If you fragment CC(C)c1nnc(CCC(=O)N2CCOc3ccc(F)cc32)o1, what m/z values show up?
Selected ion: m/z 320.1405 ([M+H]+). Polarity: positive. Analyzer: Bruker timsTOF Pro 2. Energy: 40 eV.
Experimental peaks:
**30-100%** 100.040 167.082
**5-30%** 72.046 82.030 97.041 97.077 113.072 125.036 139.087
**0-5%** 152.051 154.067 191.062 208.077 236.073
Collision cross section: 177.4
